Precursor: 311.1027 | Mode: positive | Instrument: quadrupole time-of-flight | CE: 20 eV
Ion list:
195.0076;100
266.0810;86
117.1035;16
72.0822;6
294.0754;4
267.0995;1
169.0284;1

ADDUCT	[M+H]+
FORMULA	C12H15ClN6O2
SMILES	CC(C)C(NC(=O)Nc1nc2cc(Cl)ccn2n1)C(N)=O
